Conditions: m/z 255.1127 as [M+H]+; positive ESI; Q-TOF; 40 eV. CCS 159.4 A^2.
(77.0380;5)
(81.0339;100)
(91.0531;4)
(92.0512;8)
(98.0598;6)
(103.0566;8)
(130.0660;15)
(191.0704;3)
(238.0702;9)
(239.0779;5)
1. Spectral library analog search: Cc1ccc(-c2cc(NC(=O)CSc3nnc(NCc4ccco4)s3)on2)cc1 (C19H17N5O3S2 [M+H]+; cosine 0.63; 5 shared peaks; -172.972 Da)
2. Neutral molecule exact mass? 254.1055
3. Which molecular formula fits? C15H14N2O2
4. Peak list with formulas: 98.0598 C5H8NO+; 81.0339 C5H5O+; 77.0380 C6H5+
5. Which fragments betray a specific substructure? 91.0531 = benzyl/tropylium, 77.0380 = phenyl
6. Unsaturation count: 10
7. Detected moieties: amide, nitrile, benzene ring, furan
8. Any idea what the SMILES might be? N#Cc1ccc(CCC(=O)NCc2ccco2)cc1
